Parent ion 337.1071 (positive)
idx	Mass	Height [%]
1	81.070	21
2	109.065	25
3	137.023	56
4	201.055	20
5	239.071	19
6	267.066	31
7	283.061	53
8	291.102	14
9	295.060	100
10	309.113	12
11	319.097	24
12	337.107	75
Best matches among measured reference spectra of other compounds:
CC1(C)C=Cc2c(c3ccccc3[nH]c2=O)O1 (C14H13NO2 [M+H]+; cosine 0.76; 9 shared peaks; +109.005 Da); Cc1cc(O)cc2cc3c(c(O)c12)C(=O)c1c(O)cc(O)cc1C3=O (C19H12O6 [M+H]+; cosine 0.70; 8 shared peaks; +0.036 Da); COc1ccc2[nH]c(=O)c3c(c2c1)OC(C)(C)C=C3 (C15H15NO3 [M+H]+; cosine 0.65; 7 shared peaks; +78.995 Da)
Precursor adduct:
[M+H]+
Which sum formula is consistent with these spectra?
C20H16O5
Predicted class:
Phenylpropanoids and polyketides > Isoflavonoids
Q: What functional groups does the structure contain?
phenol, benzene ring
Compound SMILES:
C1(C)(C)C=Cc2c(ccc(-c3coc4cc(O)ccc4c3=O)c2O)O1
Exam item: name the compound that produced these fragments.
Glabrone
Most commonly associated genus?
Glycyrrhiza
Instrument:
Orbitrap ID-X
Collision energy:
45% (normalized)
